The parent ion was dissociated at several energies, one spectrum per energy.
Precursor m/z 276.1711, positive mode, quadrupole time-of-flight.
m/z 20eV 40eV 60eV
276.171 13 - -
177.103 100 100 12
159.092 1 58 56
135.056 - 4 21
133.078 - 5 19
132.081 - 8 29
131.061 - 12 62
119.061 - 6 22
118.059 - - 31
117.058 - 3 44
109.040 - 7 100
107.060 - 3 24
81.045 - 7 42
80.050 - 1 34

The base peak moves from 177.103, C10H13N2O+, at the lowest energy to 109.040, C5H5N2O+, at the highest.
Selected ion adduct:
[M+H-NH3]+
What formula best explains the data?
C15H24N4O2
Canonical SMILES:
CC(C)N(CC(N)=O)C(=O)c1c[nH]nc1C1CCCCC1
Name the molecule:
2-[1-(3-cyclohexyl-1H-pyrazol-4-yl)-N-(propan-2-yl)formamido]acetamide
